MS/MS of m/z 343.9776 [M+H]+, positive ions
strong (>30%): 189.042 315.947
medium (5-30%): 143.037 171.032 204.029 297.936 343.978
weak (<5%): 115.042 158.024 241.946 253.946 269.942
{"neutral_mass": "342.9705", "formula": "C12H10INO3", "smiles": "CCOC(=O)c1c[nH]c2c(I)cccc2c1=O", "instrument": "Orbitrap ID-X", "collision_energy": "merged NCE 20/30/60"}
